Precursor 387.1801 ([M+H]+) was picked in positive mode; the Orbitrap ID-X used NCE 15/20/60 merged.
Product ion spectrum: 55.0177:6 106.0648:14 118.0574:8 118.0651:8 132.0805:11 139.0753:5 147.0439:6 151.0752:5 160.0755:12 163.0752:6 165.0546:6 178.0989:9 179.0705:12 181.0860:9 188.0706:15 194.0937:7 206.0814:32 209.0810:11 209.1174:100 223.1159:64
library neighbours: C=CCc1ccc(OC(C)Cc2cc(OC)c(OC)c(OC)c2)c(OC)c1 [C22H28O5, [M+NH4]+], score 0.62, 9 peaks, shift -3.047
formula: C22H26O6
fragments: 209.1174 C12H17O3+, 209.0810 C11H13O4+, 181.0860 C10H13O3+, 179.0705 C10H11O3+, 178.0989 C11H14O2+
class: Phenylpropanoids and polyketides / Cinnamaldehydes
smiles: COc1cc(C=CC=O)ccc1OC(C)Cc1cc(OC)c(OC)c(OC)c1
